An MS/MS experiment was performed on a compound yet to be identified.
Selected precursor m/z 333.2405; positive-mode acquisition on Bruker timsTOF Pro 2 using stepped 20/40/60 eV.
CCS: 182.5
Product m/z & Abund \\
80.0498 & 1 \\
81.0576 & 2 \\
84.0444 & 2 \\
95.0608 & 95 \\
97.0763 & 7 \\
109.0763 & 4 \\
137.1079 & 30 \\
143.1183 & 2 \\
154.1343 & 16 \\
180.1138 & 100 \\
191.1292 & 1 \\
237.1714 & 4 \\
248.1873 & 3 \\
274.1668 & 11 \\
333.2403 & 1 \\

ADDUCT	[M+H]+
FORMULA	C17H28N6O
SMILES	CCCN(Cc1cnn(C)c1)C(=O)NC(C)Cn1nc(C)cc1C
